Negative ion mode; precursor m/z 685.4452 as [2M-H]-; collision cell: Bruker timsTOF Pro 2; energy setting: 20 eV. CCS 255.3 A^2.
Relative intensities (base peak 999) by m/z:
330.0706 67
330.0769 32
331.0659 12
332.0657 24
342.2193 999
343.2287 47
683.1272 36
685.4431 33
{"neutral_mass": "343.2260", "formula": "C20H29N3O2", "fragments": "342.2193 C20H28N3O2-"}
